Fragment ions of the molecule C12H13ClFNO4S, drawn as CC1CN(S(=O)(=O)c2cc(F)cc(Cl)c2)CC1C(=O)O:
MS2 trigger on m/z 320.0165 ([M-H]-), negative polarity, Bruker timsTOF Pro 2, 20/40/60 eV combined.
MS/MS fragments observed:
+++ (above 30% of base peak): 192.9529, 276.0264
++ (5-30%): 128.9908, 207.9651, 320.0161
+ (below 5%): 144.0019, 212.0643
CCS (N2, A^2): 174.1
